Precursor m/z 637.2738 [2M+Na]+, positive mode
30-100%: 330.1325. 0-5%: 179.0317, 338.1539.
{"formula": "C16H21NO5", "smiles": "COCc1ccc(C(=O)N2C(C(=O)O)CC3CCCCC32)o1", "instrument": "Bruker timsTOF Pro 2", "collision_energy": "40 eV", "ccs": "245.1"}
